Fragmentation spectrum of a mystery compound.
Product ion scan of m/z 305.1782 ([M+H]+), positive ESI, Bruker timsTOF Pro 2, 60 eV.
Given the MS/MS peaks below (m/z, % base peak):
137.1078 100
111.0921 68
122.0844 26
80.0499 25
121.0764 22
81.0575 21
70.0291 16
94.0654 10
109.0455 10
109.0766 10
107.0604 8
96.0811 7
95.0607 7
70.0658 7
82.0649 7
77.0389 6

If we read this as [M+H]+, the neutral should be 305.1782 - 1.0073 = 304.1709 Da.
Elemental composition C16H21FN4O (+3.2 ppm, RDBE 8), picked from 17 formulas within 10 ppm.
Fragment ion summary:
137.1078 C8H13N2+, loss of C8H9FN2O
122.0844 C7H10N2+, loss of C9H12FN2O
121.0764 C7H9N2+, loss of C9H13FN2O
111.0921 C6H11N2+, loss of C10H11FN2O
94.0654 C6H8N+, loss of C10H14FN3O
80.0499 C5H6N+, loss of C11H16FN3O
70.0291 C3H4NO+, loss of C13H18FN3
Everything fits Cc1nn(C)c(C)c1C(C)NC(=O)NCc1cccc(F)c1, a C16H21FN4O molecule.
